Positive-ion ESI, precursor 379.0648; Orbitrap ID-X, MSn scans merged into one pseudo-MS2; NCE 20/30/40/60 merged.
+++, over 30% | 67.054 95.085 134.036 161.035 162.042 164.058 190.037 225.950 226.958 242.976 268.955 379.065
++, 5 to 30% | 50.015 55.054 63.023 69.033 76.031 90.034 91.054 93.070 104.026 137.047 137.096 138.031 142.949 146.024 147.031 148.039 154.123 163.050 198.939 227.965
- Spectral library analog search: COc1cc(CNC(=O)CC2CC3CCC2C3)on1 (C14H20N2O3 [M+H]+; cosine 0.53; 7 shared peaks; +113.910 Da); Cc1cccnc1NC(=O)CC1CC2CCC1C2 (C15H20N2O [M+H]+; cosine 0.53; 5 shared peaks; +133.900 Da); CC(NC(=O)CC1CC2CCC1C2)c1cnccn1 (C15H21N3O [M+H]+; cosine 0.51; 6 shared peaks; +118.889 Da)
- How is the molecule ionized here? [M+H]+
- Candidate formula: C17H19BrN2O3
- Give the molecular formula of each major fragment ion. 268.955 C9H6BrN2O3+, 242.976 C8H8BrN2O2+, 225.950 C8H5BrNO2+, 190.037 C9H6N2O3+, 164.058 C8H8N2O2+, 162.042 C8H6N2O2+, 161.035 C8H5N2O2+, 95.085 C7H11+
- Total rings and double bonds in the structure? 9
- Structure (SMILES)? C1CCCC2C(C(=O)NN=Cc3cc4c(cc3Br)OCO4)C12C
- What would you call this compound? N'-[(E)-(6-bromo-1,3-benzodioxol-5-yl)methylidene]-1-methylbicyclo[4.1.0]heptane-7-carbohydrazide
